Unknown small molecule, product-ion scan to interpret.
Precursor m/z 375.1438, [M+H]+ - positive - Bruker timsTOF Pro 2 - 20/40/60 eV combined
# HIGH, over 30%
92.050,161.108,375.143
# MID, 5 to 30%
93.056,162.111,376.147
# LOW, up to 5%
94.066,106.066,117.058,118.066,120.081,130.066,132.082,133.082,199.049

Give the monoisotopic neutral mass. 374.1354. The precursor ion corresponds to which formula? C19H18F3N4O+. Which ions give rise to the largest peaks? 94.066 C6H8N+. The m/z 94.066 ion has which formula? C6H8N+. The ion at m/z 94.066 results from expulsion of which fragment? C13H10F3N3O. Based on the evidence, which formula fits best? C19H17F3N4O. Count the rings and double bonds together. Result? 12. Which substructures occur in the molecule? tertiary amine, benzene ring, pyridine, trifluoromethyl. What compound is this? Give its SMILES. FC(F)(F)c1ccc(-c2noc(CN(Cc3cccnc3)C3CC3)n2)cc1.
